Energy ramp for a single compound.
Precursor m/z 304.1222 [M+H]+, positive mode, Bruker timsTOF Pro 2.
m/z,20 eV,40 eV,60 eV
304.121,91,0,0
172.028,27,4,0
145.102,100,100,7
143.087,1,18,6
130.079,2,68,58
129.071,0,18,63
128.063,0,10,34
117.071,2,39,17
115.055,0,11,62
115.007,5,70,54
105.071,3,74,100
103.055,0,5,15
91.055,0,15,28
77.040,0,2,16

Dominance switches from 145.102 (C11H13+) to 105.071 (C8H9+) across the collision energy range.
Give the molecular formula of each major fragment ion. 172.028 C6H7ClN3O+; 145.102 C11H13+; 143.087 C11H11+; 130.079 C10H10+; 129.071 C10H9+; 128.063 C10H8+; 117.071 C9H9+; 115.055 C9H7+. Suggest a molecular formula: C16H18ClN3O. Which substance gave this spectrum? 2-(4-chloro-1H-pyrazol-1-yl)-1-[2-(3-methylphenyl)pyrrolidin-1-yl]ethan-1-one. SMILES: C1CCN(C(=O)Cn2cc(Cl)cn2)C1c1cccc(C)c1.
